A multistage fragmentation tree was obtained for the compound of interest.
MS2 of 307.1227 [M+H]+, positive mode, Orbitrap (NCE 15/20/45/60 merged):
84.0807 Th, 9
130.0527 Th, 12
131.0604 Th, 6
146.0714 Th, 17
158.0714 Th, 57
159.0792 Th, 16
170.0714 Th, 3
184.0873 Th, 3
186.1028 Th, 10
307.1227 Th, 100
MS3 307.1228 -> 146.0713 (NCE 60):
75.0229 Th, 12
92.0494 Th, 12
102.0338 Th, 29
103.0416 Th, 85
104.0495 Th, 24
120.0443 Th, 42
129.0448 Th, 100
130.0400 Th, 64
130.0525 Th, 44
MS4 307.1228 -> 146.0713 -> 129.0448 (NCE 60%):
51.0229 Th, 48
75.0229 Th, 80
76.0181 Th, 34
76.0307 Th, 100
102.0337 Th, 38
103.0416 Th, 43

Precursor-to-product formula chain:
C14H19N4O2S+ -(C6H11NO2S)-> C8H8N3+ -(H3N)-> C8H5N2+
FORMULA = C14H18N4O2S
SMILES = CS(=O)(=O)N1CCC(CNc2ncnc3ccccc23)C1
